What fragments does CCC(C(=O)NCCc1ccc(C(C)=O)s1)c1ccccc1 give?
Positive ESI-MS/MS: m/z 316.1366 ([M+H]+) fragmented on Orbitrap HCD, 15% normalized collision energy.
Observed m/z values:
strong (>30%): 274.126 [C16H20NOS+] 164.107 [C10H14NO+] 153.037 [C8H9OS+]
medium (5-30%): 316.137 [C18H22NO2S+] 170.063 [C8H12NOS+] 128.053 [C6H10NS+] 119.085 [C9H11+]
weak (<5%): 141.037 [C7H9OS+]
